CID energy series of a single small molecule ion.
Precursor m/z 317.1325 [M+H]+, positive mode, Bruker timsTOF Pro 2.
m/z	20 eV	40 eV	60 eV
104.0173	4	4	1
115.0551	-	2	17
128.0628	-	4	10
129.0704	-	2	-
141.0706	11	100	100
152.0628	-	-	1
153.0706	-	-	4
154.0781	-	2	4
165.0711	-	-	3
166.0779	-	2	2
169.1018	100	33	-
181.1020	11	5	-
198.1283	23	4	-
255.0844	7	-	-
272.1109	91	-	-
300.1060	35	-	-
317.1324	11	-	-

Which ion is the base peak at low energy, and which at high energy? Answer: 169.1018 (C13H13+) and 141.0706 (C11H9+), respectively.
FRAGMENTS: 300.1060 C17H18NO2S+, 272.1109 C16H18NOS+, 198.1283 C14H16N+, 169.1018 C13H13+, 141.0706 C11H9+, 128.0628 C10H8+
FORMULA: C17H20N2O2S
SMILES: CC(Cc1ccc2ccccc2c1)NC(=O)CSCC(N)=O
